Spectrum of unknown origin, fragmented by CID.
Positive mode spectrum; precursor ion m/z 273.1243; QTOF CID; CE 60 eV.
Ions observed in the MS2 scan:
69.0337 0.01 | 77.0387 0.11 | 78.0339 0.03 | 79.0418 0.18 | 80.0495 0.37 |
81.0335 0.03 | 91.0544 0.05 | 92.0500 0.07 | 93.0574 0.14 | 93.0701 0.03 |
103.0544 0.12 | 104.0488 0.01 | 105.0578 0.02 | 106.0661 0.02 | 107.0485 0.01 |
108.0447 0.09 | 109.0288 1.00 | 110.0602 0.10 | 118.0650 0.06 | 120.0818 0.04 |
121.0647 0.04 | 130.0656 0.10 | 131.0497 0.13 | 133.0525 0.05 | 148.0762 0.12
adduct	[M+H]+
formula	C15H16N2O3
smiles	Cc1occc1C(=O)NC1CCOC1c1cccnc1
name	2-methyl-N-[(2R,3S)-2-(pyridin-3-yl)oxolan-3-yl]furan-3-carboxamide
